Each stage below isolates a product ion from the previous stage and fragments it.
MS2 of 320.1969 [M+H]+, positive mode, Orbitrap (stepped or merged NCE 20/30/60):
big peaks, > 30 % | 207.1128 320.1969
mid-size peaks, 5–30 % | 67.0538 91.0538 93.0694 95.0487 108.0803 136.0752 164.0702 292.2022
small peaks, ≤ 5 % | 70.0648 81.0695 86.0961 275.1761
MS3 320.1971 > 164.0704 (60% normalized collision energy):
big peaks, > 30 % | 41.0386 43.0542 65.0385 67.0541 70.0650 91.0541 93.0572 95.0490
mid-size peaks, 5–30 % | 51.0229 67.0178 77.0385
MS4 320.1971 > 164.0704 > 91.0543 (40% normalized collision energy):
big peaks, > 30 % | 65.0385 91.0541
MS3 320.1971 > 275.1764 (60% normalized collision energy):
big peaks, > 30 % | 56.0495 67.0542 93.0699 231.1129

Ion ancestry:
C17H26N3O3+ -(C8H16N2O)-> C9H10NO2+
C17H26N3O3+ -(CH3NO)-> C16H23N2O2+
1. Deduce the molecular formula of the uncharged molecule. C17H25N3O3
2. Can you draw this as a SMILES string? CC(C)CC1C(=O)NCCN1C(=O)c1cc(C(C)C)[nH]c(=O)c1
3. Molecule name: 4-[2-hydroxy-6-(propan-2-yl)pyridine-4-carbonyl]-3-(2-methylpropyl)piperazin-2-one
